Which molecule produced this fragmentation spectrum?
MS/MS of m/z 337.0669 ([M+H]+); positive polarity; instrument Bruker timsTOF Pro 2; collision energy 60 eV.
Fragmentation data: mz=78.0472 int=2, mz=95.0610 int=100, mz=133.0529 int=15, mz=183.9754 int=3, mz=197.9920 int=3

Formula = C14H17BrN4O
Smiles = CN(Cc1nccn1C)C(C(N)=O)c1cccc(Br)c1
